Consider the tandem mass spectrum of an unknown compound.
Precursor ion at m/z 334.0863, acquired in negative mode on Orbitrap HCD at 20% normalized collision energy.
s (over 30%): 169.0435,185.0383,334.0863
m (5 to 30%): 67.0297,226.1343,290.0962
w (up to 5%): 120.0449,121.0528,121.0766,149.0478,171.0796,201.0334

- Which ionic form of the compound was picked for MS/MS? [M-H]-
- Anyone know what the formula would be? C15H17N3O4S
- Identify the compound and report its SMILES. CN(c1ccc(C(=O)O)cc1)S(=O)(=O)c1ccnn1C1CCC1
